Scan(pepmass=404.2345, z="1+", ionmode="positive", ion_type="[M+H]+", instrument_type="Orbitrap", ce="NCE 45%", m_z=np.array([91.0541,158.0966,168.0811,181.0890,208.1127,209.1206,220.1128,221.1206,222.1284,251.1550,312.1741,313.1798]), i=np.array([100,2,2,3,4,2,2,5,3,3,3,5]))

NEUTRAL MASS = 403.2260
CANDIDATE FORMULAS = C13H32F2N7O3P (0.0 ppm), C14H32ClF2N7O2 (-0.5 ppm), C15H30FN9OS (-1.4 ppm), C13H33N5O9 (-1.5 ppm), C25H29N3O2 (+3.1 ppm); 31 CHNOPSFCl formulas within 5 ppm
FORMULA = C25H29N3O2
DIAGNOSTIC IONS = 91.0541 = benzyl/tropylium
RDBE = 13
NAME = metergoline
SMILES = c12cccc3c1c(cn3C)CC1C2CC(CNC(=O)OCc2ccccc2)CN1C
